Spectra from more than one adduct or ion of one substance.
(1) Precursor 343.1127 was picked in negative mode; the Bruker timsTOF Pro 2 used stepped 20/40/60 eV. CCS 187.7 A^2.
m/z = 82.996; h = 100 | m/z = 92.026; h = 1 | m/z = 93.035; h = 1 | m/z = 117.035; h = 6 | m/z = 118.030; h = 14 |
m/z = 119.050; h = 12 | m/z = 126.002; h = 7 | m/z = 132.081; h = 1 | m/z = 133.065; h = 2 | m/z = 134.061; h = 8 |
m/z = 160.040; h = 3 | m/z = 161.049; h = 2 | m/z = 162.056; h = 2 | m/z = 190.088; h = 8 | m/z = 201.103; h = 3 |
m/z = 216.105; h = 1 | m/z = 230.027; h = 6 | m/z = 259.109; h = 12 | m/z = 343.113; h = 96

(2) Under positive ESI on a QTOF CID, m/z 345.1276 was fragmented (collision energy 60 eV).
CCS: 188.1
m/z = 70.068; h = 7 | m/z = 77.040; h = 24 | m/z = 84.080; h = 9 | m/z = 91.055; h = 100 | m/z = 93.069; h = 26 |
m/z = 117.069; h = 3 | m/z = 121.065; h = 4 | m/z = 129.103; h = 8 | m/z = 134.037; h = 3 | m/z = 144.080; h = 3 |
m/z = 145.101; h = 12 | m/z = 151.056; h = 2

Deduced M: 344.1200 from 343.1127 as [M-H]-, 344.1203 from 345.1276 as [M+H]+.
Formula	C18H20N2O3S
Fragments	from the [M-H]- precursor, 259.109 C14H15N2O3-; 190.088 C11H12NO2-; 119.050 C8H7O-; 118.030 C7H4NO-; 82.996 C4H3S-
Smiles	CC(NC(=O)c1cccs1)c1ccc(OCC(=O)NC2CC2)cc1
